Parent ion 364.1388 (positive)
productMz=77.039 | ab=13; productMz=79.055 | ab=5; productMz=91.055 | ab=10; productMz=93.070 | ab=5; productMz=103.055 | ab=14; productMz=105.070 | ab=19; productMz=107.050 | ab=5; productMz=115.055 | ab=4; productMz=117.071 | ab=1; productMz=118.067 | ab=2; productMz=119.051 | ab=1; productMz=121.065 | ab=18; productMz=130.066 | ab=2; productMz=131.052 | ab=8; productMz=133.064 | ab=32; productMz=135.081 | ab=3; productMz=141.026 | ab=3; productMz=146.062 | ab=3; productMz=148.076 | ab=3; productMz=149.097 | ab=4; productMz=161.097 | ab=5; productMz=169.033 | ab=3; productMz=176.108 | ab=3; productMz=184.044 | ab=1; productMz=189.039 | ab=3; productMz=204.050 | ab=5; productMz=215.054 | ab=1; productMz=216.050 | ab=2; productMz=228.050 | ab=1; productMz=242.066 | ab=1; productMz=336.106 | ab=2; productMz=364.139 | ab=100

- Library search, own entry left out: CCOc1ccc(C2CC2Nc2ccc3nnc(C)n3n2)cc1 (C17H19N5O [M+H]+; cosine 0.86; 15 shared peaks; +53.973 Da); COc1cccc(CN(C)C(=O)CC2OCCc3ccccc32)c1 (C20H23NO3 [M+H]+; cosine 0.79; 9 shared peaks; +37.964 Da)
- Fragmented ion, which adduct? [M+H]+
- MONOISOTOPIC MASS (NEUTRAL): 363.1307
- Deduce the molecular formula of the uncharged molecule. C17H16F3N5O
- Deduce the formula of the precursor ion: C17H17F3N5O+
- Peak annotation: 133.064 C9H9O+, 121.065 C8H9O+, 103.055 C8H7+, 79.055 C6H7+, 77.039 C6H5+
- Best-matching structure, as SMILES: N(c1ccc2nnc(C(F)(F)F)n2n1)C1CC1c1cccc(OCC)c1
- MS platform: Bruker timsTOF Pro 2
- Which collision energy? stepped 20/40/60 eV
- CCS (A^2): 189.7
